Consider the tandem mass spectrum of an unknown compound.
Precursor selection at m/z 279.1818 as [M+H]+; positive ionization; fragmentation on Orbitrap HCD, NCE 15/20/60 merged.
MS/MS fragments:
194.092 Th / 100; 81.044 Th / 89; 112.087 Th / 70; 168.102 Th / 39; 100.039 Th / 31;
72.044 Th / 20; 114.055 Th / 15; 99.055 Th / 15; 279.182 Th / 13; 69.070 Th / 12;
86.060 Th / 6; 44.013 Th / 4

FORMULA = C14H22N4O2
SMILES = O=C(CCC(=O)NC1CCCC1)N(C)Cc1ccn[nH]1
